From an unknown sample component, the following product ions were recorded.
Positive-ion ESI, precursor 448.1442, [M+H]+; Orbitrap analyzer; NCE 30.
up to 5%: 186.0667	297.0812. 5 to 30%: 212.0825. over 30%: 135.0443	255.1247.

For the [M+H]+ case the neutral comes to 448.1442 - 1.0073 = 447.1369 Da.
122 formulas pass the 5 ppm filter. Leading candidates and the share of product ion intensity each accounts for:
C24H27Cl2NO3 +0.3 ppm, 100%
C18H24F2N3O6P -0.3 ppm, 100%
C17H20F3N5O6 +0.8 ppm, 100%
C23H21N5O3S +0.9 ppm, 100%
Coverage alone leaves C23H21N5O3S and C24H27Cl2NO3 tied. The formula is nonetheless C23H21N5O3S (+0.9 ppm, RDBE 16).
Interpretation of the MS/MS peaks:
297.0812 C15H13N4OS+, loss of C8H9NO2
255.1247 C14H15N4O+, loss of C9H7NO2S
212.0825 C12H10N3O+, loss of C11H12N2O2S
135.0443 C8H7O2+, loss of C15H15N5OS; methylenedioxybenzyl or methoxybenzoyl
Cleaved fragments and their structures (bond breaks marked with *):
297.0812 *C(=S)N1CCN(c2ncnc3c2oc2ccccc23)CC1
255.1247 *N1CCN(c2ncnc3c2oc2ccccc23)CC1
135.0443 *Cc1ccc2c(c1)OCO2
Top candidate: Amuvatinib, C23H21N5O3S, SMILES S=C(NCc1ccc2c(c1)OCO2)N1CCN(c2ncnc3c2oc2ccccc23)CC1
Class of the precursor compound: Organoheterocyclic compounds > Diazinanes > Piperazines
